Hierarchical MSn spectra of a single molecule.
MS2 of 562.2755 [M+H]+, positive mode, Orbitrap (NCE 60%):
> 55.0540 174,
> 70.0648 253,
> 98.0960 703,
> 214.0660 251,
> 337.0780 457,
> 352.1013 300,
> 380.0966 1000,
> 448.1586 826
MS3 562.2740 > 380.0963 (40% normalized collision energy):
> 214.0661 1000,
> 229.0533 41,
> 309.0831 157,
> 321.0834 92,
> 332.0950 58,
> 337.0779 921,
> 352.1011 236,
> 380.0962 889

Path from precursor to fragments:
C27H35F3N7O3+ -(C11H22N2)-> C16H13F3N5O3+
Formula: C27H34F3N7O3
Smiles: COc1cc(C(=O)NC2CCN(C)CC2)c(F)cc1Nc1ncc2c(n1)N(C1CCCC1)CC(F)(F)C(=O)N2C
